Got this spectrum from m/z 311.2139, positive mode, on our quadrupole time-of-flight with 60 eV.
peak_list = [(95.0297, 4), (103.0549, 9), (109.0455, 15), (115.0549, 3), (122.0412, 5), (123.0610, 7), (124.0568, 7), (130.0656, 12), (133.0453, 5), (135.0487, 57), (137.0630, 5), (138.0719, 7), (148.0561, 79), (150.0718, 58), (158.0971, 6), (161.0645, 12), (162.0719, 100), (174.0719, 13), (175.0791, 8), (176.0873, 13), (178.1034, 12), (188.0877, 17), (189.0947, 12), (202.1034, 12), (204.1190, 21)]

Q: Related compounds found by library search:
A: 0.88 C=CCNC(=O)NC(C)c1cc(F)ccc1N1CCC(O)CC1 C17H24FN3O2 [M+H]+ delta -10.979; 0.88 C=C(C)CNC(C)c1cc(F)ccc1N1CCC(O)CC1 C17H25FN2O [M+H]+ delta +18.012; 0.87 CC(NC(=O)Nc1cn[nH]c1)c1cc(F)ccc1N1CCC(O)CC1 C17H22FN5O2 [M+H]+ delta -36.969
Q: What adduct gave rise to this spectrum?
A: [M+H]+
Q: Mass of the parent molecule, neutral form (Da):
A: 310.2057
Q: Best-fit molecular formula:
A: C17H27FN2O2
Q: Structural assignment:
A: CCC(CO)NC(C)c1cc(F)ccc1N1CCC(O)CC1
